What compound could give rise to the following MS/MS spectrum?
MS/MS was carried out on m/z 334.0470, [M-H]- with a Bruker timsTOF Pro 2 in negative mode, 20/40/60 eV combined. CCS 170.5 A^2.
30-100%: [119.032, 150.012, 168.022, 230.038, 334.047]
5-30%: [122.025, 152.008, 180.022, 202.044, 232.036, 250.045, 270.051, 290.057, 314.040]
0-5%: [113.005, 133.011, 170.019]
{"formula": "C14H13ClF3NO3", "smiles": "Cc1cc(C(=O)N2CC(C(=O)O)C(C(F)(F)F)C2)ccc1Cl", "name": "(3S,4S)-1-(4-chloro-3-methylbenzoyl)-4-(trifluoromethyl)pyrrolidine-3-carboxylic acid"}
